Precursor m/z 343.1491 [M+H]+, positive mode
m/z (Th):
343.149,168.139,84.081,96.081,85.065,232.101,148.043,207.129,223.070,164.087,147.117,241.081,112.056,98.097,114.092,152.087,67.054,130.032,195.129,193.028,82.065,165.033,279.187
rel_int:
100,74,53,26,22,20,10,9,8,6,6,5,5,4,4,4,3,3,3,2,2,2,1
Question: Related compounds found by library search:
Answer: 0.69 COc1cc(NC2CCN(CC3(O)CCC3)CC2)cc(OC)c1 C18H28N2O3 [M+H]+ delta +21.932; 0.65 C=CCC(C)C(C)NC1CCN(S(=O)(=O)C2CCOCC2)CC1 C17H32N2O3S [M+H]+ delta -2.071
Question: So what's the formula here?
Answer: C16H23FN2O3S
Question: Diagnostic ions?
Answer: 84.081 = tetrahydropyridinium (piperidine type)
Question: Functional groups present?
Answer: aniline nitrogen; sulfonamide; benzene ring; piperidine; aryl fluoride
Question: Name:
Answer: N-(2-fluorophenyl)-1-(oxane-4-sulfonyl)piperidin-4-amine
Question: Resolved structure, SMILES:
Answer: O=S(=O)(C1CCOCC1)N1CCC(Nc2ccccc2F)CC1
Question: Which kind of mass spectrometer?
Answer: Bruker timsTOF Pro 2
Question: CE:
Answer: 20 eV
Question: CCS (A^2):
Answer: 175.5
